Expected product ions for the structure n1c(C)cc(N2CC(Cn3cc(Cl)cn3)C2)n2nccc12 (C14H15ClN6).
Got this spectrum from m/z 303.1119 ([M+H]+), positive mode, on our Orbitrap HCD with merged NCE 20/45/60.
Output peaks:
Mz 66.0336 Int 2 <C4H4N+>
Mz 92.0492 Int 2 <C6H6N+>
Mz 108.0554 Int 3
Mz 115.0056 Int 12 <C4H4ClN2+>
Mz 119.0602 Int 5 <C7H7N2+>
Mz 132.0555 Int 3 <C7H6N3+>
Mz 134.0711 Int 3 <C7H8N3+>
Mz 155.0369 Int 27 <C7H8ClN2+>
Mz 160.0868 Int 5 <C9H10N3+>
Mz 161.0821 Int 25 <C8H9N4+>
Mz 201.1135 Int 20 <C11H13N4+>
Mz 303.1121 Int 100 <C14H16ClN6+>
